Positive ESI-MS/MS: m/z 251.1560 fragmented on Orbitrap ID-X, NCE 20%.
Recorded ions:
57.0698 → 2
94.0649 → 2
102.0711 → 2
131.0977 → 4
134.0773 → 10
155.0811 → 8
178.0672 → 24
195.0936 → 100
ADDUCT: [M+H]+
NEUTRAL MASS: 250.1493
PRECURSOR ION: C11H21F2N2O2+
FRAGMENTS: 195.0936 C7H13F2N2O2+, 178.0672 C7H10F2NO2+, 155.0811 C7H11N2O2+, 134.0773 C6H10F2N+, 131.0977 C6H12FN2+
NEUTRAL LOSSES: C4H8 (butene) to 195.0936
DIAGNOSTIC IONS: 57.0698 = butyl cation
FORMULA: C11H20F2N2O2
RDBE: 2
GROUPS: primary amine, carbamate, piperidine
SMILES: CC(C)(C)OC(=O)N1CCC(CN)C(F)(F)C1
NAME: TERT-BUTYL 4-(AMINOMETHYL)-3,3-DIFLUOROPIPERIDINE-1-CARBOXYLATE
